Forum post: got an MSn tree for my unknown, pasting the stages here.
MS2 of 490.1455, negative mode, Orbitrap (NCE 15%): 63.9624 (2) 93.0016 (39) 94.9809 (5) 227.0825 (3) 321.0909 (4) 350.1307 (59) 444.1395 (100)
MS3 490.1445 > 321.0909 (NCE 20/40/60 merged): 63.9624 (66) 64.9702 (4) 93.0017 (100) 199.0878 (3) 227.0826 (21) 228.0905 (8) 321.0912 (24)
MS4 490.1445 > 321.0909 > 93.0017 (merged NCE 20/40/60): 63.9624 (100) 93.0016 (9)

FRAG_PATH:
C23H25FN3O6S- -(C8H8FNO2)-> C15H17N2O4S- -(C13H12N2O2)-> C2H5O2S-
1. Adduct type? [M+HCOO]-
2. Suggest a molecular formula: C22H24FN3O4S
3. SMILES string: CCS(=O)(=O)N1CCCc2cc(NC(=O)C3CC(=O)N(c4ccc(F)cc4)C3)ccc21
